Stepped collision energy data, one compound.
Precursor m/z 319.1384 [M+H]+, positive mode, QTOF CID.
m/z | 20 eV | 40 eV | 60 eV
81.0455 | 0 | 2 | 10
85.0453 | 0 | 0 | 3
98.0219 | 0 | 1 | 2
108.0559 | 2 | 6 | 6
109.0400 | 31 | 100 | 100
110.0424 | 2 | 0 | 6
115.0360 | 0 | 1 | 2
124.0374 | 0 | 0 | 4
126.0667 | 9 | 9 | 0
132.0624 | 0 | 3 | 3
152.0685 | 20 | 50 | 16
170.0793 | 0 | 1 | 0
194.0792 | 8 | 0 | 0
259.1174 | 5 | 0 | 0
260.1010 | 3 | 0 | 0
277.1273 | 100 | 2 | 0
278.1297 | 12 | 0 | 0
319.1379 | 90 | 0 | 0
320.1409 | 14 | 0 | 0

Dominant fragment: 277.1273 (C11H16F3N4O+) at low energy, 109.0400 (C5H5N2O+) at high energy.
{"fragments": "277.1273 C11H16F3N4O+; 152.0685 C6H9F3N+; 109.0400 C5H5N2O+", "formula": "C13H17F3N4O2", "smiles": "CC(=O)N1CC(NC(=O)c2cn(C)cn2)CCC1C(F)(F)F"}
